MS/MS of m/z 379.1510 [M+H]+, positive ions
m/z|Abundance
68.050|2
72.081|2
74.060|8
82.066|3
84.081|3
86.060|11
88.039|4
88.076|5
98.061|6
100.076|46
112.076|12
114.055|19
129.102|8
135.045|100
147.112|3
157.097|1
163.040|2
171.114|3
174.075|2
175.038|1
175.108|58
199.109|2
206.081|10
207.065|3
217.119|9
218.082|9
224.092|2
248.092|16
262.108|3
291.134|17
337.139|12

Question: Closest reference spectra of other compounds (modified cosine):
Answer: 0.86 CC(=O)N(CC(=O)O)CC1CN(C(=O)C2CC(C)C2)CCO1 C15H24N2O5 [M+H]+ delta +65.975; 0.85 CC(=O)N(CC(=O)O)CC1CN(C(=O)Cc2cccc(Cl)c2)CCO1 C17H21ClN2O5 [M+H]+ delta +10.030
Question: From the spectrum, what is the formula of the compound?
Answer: C18H22N2O7
Question: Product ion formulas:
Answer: 291.134 C15H19N2O4+, 175.108 C7H15N2O3+, 135.045 C8H7O2+, 114.055 C5H8NO2+, 100.076 C5H10NO+
Question: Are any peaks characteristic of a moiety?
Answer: 135.045 = methylenedioxybenzyl or methoxybenzoyl, 100.076 = methylene-morpholinium
Question: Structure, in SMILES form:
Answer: CC(=O)N(CC(=O)O)CC1CN(C(=O)Cc2ccc3c(c2)OCO3)CCO1
Question: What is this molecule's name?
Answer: 2-[N-({4-[2-(1,3-dioxaindan-5-yl)acetyl]morpholin-2-yl}methyl)acetamido]acetic acid
Question: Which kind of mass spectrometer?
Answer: Bruker timsTOF Pro 2
Question: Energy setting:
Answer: 40 eV
Question: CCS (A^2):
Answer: 185.4
